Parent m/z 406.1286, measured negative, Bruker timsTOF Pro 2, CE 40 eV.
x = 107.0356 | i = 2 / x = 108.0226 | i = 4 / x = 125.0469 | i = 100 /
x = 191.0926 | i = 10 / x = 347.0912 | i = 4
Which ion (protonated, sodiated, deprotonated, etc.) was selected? [M+HCOO]-
From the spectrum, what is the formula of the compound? C17H20ClN5O2
Canonical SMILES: Cc1ccc(C(=O)N2CCC(n3cnc(C(N)=O)c3N)CC2)c(Cl)c1
